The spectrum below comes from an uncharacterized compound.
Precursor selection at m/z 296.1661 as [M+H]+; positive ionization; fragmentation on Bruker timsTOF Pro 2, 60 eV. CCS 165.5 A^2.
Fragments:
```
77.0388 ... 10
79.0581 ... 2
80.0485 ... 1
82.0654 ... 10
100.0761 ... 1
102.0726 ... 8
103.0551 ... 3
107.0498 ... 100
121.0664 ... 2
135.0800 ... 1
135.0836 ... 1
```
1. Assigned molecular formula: C16H22FNO3
2. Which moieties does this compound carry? amide, alcohol, benzene ring, pyrrolidine
3. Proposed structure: CCOc1ccc(CCC(=O)N2CC(F)CC2CO)cc1
